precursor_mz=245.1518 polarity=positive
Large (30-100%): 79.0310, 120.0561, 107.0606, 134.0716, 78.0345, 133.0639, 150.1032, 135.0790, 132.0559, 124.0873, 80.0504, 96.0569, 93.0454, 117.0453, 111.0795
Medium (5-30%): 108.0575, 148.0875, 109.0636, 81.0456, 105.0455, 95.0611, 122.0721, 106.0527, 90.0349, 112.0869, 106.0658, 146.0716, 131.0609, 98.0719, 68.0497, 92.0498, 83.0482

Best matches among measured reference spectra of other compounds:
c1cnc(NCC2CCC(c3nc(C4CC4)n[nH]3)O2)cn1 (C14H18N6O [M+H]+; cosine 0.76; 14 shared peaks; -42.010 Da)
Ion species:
[M+H]+
Suggest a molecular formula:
C12H16N6
What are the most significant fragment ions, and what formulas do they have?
120.0561 C6H6N3+; 107.0606 C6H7N2+; 79.0310 C4H3N2+
RDBE:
8
Proposed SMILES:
CCc1nc2n(n1)CC(Nc1cnccn1)CC2
Instrument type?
Bruker timsTOF Pro 2
CE:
60 eV
CCS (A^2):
160.5
